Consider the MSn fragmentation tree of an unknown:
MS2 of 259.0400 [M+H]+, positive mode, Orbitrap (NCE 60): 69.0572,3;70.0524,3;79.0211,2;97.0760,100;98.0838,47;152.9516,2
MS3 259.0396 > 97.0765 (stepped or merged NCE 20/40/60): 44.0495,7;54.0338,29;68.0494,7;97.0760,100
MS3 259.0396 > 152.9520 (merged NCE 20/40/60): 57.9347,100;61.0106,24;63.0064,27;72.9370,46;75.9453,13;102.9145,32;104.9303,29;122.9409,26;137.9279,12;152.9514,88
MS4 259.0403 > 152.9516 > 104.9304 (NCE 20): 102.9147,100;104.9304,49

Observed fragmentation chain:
C11H13Cl2N2O+ -(C6H4Cl2O)-> C5H9N2+
FORMULA	C11H12Cl2N2O
SMILES	CC(Oc1c(Cl)cccc1Cl)C1=NCCN1
NAME	Lofexidine
